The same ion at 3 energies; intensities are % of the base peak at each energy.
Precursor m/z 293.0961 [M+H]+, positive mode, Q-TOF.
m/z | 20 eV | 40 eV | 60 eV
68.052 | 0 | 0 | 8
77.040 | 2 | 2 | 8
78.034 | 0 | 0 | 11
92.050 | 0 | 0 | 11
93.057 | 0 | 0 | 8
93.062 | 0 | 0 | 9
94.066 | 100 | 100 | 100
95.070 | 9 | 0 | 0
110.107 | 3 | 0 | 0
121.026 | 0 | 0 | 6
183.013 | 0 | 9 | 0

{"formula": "C14H16N2O3S", "smiles": "Cn1cccc1CNC(=O)c1ccc(S(C)(=O)=O)cc1"}
